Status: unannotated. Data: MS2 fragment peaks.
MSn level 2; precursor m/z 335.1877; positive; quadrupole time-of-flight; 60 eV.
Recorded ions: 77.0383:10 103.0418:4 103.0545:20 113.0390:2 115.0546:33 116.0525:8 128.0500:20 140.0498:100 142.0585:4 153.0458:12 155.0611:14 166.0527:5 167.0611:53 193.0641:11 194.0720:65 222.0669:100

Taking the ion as [M+H]+, the neutral mass is 335.1877 - 1.0073 = 334.1804 Da.
30 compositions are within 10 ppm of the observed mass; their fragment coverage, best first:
C20H22N4O +3.2 ppm, 95%
C10H20F2N10O +4.4 ppm, 77%
C13H19FN10 +7.8 ppm, 62%
C8H25F2N8O2P -0.6 ppm, 53%
Best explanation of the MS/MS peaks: C20H22N4O (+3.2 ppm, RDBE 12).
So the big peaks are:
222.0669 C13H8N3O+, loss of C7H15N
194.0720 C12H8N3+, loss of C8H15NO
77.0383 C6H5+, loss of C14H18N4O; phenyl
So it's n1ccc(-c2ccccc2)n2ncc(C(=O)N(C(C)C)C3CCC3)c12, which fits C20H22N4O.
